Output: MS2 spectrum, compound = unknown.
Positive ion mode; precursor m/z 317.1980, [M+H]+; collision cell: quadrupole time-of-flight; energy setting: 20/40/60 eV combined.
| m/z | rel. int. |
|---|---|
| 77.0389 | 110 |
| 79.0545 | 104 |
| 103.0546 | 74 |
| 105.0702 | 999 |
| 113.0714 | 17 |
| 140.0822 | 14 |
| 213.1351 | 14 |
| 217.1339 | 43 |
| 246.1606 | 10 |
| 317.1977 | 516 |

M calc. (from [M+H]+): 317.1980 - 1.0073 = 316.1907 Da
18 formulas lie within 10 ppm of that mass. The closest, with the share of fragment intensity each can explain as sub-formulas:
C17H24N4O2 +2.5 ppm, 100%
C10H21FN10O +7.4 ppm, 100%
C12H22F2N8 -8.9 ppm, 96%
Rather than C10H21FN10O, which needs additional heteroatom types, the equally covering C17H24N4O2 is selected (+2.5 ppm, RDBE 8).
Key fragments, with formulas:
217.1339 C13H17N2O+, loss of C4H8N2O
105.0702 C8H9+, loss of C9H16N4O2
103.0546 C8H7+, loss of C9H18N4O2
79.0545 C6H7+, loss of C11H18N4O2
77.0389 C6H5+, loss of C11H20N4O2; phenyl
The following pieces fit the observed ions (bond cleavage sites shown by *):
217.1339 *C(=O)NC1CCN(Cc2ccc(C)cc2)C1
105.0702 *Cc1ccc(C)cc1
103.0546 *Cc1ccc(C)cc1
79.0545 *c1ccc(*)cc1
The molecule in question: 3-methyl-N-{1-[(4-methylphenyl)methyl]pyrrolidin-3-yl}-4-oxoimidazolidine-1-carboxamide (C17H24N4O2), SMILES C(=O)(NC1CCN(Cc2ccc(C)cc2)C1)N1CC(=O)N(C)C1.
